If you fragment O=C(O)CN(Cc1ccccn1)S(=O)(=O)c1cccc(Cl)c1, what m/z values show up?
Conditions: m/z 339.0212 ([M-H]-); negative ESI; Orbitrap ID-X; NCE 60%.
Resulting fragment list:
# >30%
111.000 [C6H4Cl-],126.995,174.962 [C6H4ClO2S-]
# 5-30%
61.988,63.962 [O2S-],64.970 [HO2S-],154.990,183.011
